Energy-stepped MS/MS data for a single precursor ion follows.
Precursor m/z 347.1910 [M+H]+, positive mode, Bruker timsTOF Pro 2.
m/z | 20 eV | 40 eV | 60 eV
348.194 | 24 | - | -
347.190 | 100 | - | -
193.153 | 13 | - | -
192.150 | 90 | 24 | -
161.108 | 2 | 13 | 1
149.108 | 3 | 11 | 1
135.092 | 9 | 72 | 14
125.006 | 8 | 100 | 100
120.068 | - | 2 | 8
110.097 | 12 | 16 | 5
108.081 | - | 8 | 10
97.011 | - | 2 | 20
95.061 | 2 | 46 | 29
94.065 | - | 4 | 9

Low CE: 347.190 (C18H27N4OS+) most intense. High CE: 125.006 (C6H5OS+) most intense.
1. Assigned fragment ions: 192.150 C11H18N3+, 161.108 C10H13N2+, 149.108 C9H13N2+, 135.092 C8H11N2+, 125.006 C6H5OS+, 110.097 C7H12N+, 108.081 C7H10N+, 97.011 C5H5S+
2. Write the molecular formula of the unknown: C18H26N4OS
3. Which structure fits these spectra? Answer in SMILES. Cc1cscc1C(=O)N(C)CC1CCCN(C)C1c1cnn(C)c1
